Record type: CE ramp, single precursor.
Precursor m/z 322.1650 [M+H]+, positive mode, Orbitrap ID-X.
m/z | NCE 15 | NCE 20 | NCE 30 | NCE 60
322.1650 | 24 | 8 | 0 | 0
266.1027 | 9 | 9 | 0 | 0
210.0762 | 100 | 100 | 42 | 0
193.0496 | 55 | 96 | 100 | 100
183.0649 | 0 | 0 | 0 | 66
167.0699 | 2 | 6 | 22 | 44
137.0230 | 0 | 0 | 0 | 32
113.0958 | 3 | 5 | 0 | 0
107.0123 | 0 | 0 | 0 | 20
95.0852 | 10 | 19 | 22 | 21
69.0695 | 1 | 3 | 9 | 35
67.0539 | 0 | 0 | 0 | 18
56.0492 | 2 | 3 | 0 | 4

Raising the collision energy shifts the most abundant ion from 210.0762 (C10H12NO4+) to 193.0496 (C10H9O4+).
Q: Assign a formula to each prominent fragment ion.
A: 210.0762 C10H12NO4+, 193.0496 C10H9O4+, 167.0699 C9H11O3+, 137.0230 C7H5O3+, 107.0123 C6H3O2+, 95.0852 C7H11+, 69.0695 C5H9+, 67.0539 C5H7+
Q: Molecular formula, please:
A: C17H23NO5
Q: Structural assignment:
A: c12c(OC)cc(C(=O)NC3CCOC(C)(C)C3)cc1OCCO2
